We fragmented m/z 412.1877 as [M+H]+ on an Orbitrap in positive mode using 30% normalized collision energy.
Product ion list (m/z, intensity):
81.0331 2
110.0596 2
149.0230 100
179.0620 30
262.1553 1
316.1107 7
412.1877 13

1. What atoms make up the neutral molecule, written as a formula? C22H25N3O5
2. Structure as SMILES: Cc1oc(C2CCN(C(=O)c3ccc4c(c3)OCO4)CC2)nc1C(=O)N1CCCC1
3. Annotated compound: 1-(2H-1,3-BENZODIOXOLE-5-CARBONYL)-4-[5-METHYL-4-(PYRROLIDINE-1-CARBONYL)-1,3-OXAZOL-2-YL]PIPERIDINE
